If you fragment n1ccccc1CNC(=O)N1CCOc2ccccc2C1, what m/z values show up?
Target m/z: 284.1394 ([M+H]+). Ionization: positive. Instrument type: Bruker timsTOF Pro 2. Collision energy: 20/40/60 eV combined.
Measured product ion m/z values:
strong (>30%): 92.0496 [C6H6N+] 135.0559 [C7H7N2O+]
medium (5-30%): 105.0701 [C8H9+] 133.0652 [C9H9O+] 150.0919 [C9H12NO+]
weak (<5%): 65.0388 [C5H5+] 77.0386 [C6H5+] 79.0544 [C6H7+] 91.0543 [C7H7+] 107.0493 [C7H7O+]
CCS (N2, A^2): 162.5
